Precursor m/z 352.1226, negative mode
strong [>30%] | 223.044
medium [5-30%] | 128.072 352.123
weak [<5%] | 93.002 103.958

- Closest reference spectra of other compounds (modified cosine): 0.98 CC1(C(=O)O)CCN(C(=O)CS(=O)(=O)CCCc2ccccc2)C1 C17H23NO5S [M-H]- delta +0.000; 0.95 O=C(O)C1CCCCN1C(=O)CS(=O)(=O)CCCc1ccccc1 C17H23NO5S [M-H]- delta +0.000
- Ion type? [M-H]-
- What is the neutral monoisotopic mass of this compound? 353.1297
- Best-fit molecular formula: C17H23NO5S
- Exercise: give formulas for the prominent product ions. 223.044 C11H11O3S-; 128.072 C6H10NO2-; 103.958 C2O3S-
- Can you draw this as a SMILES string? N1(C(=O)CS(=O)(=O)CCCc2ccccc2)CCCC(C(=O)O)C1
- Instrument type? Bruker timsTOF Pro 2
- Energy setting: stepped 20/40/60 eV
- Collision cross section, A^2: 179.1
